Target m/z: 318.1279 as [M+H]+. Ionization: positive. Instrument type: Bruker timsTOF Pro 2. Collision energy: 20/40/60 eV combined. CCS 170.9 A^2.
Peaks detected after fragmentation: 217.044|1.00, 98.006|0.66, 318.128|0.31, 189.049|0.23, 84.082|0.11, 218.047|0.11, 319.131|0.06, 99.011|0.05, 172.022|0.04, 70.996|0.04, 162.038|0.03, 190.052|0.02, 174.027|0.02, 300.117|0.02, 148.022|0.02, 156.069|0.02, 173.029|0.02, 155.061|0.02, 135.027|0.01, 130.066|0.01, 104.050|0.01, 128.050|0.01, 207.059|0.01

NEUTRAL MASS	317.1198
PRECURSOR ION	C16H20N3O2S+
FRAGMENTS	217.044 C11H9N2OS+; 189.049 C10H9N2S+; 172.022 C10H6NS+; 98.006 C4H4NS+; 84.082 C5H10N+
DIAGNOSTIC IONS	84.082 = tetrahydropyridinium (piperidine type)
FORMULA	C16H19N3O2S
RDBE	9
GROUPS	amide, alcohol, aniline nitrogen, benzene ring, piperidine
SMILES	O=C(c1cccc(NCc2cnsc2)c1)N1CCCC(O)C1
